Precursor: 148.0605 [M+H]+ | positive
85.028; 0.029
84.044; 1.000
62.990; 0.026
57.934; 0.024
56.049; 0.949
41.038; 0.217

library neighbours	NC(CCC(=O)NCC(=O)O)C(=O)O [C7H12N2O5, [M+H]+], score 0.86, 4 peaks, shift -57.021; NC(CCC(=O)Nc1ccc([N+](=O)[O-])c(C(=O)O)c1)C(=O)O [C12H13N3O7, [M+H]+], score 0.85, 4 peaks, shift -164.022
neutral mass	147.0532
formula	C5H9NO4
fragments	84.044 C4H6NO+; 56.049 C3H6N+; 41.038 C3H5+
np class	Amino acids and Peptides > Small peptides
smiles	C(CC(=O)O)C(N)C(=O)O
name	D-glutamic acid
reported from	Caenorhabditis elegans, Pisum sativum and 23 more
instrument	Orbitrap ID-X
collision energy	60% (normalized)
